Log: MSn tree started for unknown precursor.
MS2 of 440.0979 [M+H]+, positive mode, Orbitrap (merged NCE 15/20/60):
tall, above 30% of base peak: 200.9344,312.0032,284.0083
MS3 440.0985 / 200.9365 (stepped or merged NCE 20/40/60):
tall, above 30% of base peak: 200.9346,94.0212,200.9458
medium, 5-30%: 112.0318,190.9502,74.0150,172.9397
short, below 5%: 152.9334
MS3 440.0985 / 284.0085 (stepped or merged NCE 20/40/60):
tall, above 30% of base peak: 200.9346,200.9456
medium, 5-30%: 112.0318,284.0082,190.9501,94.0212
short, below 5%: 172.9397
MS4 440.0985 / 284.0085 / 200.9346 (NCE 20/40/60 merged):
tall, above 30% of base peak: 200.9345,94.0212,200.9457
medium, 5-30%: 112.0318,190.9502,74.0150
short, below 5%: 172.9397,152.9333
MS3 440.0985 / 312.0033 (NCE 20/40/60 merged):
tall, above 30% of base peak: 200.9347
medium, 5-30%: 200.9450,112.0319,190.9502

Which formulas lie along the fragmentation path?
C19H24BrFN3O3+, minus C7H12N2O2 gives C12H12BrFNO+, minus C5H9N gives C7H3BrFO+
C19H24BrFN3O3+, minus C6H12N2O gives C13H12BrFNO2+
1. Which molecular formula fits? C19H23BrFN3O3
2. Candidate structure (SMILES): CC1CCNC(=O)C1NC(=O)C1CCCCN1C(=O)c1ccc(Br)c(F)c1
